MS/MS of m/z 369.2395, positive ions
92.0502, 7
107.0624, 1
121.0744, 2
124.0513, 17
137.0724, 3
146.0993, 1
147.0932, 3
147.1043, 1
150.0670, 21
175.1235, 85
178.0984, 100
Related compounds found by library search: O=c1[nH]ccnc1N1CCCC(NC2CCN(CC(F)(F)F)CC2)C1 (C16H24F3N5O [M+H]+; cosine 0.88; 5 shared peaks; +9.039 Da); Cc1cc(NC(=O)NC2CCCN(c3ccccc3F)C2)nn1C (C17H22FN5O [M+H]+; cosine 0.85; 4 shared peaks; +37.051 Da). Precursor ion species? [M+H]+. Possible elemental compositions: C20H28N6O (-0.6 ppm), C20H33FN2OS (+6.7 ppm), C12H29FN8O4 (+7.2 ppm), C16H34ClFN4O2 (-8.7 ppm), C17H32N6OS (-9.8 ppm); 35 CHNOPSFCl formulas within 10 ppm. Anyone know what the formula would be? C20H28N6O. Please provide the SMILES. O=c1[nH]ccnc1N1CCCC(NC2CCN(Cc3ccncc3)CC2)C1. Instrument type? Bruker timsTOF Pro 2. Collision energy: 40 eV. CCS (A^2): 183.7.
